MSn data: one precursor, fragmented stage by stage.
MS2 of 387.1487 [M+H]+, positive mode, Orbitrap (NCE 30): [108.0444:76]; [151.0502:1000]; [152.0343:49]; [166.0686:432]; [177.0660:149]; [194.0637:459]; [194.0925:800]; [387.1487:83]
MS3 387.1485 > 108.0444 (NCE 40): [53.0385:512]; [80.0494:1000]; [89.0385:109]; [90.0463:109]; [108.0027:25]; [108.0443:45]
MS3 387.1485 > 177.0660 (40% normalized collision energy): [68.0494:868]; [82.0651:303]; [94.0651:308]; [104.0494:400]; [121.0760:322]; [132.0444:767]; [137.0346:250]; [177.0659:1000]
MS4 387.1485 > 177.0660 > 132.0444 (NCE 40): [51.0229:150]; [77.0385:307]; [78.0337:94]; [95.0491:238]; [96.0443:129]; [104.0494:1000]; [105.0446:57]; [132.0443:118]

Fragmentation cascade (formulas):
C19H23N4O3S+ -(C13H17N3O2S)-> C6H6NO+
C19H23N4O3S+ -(C10H14N2OS)-> C9H9N2O2+ -(CH3NO)-> C8H6NO+
Deduce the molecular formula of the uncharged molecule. C19H22N4O3S
Structure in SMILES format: Cc1nc(C2CCC2)sc1CC(=O)N1CC2CC1C2c1ocnc1C(N)=O
